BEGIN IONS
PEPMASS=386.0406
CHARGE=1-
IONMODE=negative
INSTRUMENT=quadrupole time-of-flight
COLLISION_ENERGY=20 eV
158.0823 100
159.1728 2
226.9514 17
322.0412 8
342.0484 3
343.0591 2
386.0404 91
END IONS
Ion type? [M-H]-. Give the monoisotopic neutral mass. 387.0481. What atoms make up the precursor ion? C16H18BrFNO4-. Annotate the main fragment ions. 226.9514 C9H5BrFO-; 158.0823 C7H12NO3-. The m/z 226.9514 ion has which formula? C9H5BrFO-. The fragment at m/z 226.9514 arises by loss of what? C7H13NO3. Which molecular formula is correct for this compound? C16H19BrFNO4. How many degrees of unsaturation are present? 7. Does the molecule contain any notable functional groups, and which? carboxylic acid; amide; benzene ring; aryl fluoride; aryl bromide. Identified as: 2-[3-(4-bromo-2-fluorophenyl)-N-(oxan-4-yl)propanamido]acetic acid. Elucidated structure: O=C(O)CN(C(=O)CCc1ccc(Br)cc1F)C1CCOCC1.
